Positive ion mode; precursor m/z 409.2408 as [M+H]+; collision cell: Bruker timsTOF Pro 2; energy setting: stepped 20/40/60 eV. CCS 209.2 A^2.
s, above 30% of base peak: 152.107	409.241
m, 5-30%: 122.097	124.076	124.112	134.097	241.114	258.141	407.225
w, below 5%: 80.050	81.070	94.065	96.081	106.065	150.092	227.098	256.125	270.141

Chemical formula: C24H29FN4O
Any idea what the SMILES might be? O=C(C1CC2CCCCN2C1)N1CCC(c2nccc(-c3ccc(F)cc3)n2)CC1
